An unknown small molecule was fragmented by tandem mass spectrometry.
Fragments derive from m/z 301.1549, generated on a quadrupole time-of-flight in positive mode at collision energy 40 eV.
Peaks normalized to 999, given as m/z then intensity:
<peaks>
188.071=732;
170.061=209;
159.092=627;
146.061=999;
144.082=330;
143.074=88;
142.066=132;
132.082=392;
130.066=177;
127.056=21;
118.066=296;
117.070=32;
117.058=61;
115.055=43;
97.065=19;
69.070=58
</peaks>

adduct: [M+H]+
neutral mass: 300.1474
formula: C17H20N2O3
rdbe: 9
smiles: O=C(NC(Cc1c[nH]c2ccccc12)C(=O)O)C1CCCC1
